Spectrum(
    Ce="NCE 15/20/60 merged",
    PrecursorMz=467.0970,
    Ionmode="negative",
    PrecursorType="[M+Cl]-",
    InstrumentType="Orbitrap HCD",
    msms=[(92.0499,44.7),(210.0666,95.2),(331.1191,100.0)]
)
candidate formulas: C22H25ClN2O3S (+0.4 ppm), C24H26Cl2O3 (+3.9 ppm), C14H22FN8O3PS (+4.3 ppm); 122 CHNOPSFCl formulas within 5 ppm
formula: C22H25ClN2O3S
name: N-bicyclo[2.2.1]hept-2-yl-4-[(2-chlorobenzyl)(methylsulfonyl)amino]benzamide
smiles: CS(=O)(=O)N(Cc1ccccc1Cl)c1ccc(C(=O)NC2CC3CCC2C3)cc1
